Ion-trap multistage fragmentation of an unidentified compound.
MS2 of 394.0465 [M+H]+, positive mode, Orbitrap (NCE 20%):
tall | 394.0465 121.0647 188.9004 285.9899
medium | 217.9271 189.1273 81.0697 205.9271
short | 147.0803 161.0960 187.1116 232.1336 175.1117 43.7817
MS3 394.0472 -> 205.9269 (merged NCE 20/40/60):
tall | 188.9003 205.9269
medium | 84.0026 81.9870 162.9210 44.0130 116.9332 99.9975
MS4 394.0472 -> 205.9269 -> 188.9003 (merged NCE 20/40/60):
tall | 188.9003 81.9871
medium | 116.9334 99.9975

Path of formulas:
C18H21BrNO2S+ -(C13H16O)-> C5H5BrNOS+ -(H3N)-> C5H2BrOS+
Question: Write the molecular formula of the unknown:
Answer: C18H20BrNO2S
Question: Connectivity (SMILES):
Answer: c1cc(C2CCCCN(C(=O)c3cc(Br)cs3)C2)ccc1OC
